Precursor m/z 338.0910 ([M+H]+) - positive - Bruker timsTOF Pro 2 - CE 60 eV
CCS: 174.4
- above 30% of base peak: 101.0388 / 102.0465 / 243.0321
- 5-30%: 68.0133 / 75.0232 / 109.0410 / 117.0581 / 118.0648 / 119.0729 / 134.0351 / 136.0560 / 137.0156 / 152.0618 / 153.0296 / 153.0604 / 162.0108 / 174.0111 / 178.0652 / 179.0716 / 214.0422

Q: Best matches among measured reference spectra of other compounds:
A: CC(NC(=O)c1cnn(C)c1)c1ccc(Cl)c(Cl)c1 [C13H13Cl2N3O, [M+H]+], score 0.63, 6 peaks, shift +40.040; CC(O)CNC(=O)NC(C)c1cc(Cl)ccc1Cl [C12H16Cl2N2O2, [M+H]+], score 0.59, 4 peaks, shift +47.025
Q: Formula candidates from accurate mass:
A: C8H15F4N5O3S (+1.6 ppm), C15H16ClN3O4 (+2.3 ppm), C14H13F2N5OS (+8.4 ppm); 85 CHNOPSFCl formulas within 10 ppm
Q: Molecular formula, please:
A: C15H16ClN3O4
Q: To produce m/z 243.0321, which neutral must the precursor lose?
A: C2H9NO3
Q: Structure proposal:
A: COC(CNC(=O)c1n[nH]c(C)c1C(=O)O)c1cccc(Cl)c1
